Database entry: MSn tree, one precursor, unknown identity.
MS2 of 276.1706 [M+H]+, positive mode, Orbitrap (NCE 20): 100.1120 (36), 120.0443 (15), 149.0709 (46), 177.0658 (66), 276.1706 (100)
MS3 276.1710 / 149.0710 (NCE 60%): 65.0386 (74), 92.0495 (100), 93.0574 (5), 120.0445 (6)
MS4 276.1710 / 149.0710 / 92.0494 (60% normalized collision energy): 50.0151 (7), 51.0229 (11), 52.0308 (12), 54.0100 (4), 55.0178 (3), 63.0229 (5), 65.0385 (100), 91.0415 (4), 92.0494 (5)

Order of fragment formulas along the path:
C15H22N3O2+, minus C7H13NO gives C8H9N2O+, minus C2H3NO gives C6H6N+
Q: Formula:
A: C15H21N3O2
Q: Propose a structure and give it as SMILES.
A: Cc1ncccc1C(=O)NCC(=O)NC1CCCCC1
